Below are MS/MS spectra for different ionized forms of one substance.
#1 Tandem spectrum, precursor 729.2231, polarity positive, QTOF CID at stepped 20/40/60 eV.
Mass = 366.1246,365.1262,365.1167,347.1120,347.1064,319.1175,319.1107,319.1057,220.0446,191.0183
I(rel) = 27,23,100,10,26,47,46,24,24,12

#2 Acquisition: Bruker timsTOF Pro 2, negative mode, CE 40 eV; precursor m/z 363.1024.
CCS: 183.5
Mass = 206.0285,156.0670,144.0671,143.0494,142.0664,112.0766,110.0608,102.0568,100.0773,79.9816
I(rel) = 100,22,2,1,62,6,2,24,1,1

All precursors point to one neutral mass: 364.1079 from 729.2231 as [2M+H]+; 364.1097 from 363.1024 as [M-H]-.
formula: C17H20N2O5S
fragments: from the [2M+H]+ precursor, 365.1167 C17H21N2O5S+
smiles: CC(C)(NC(=O)CCNS(=O)(=O)c1ccc2ccccc2c1)C(=O)O
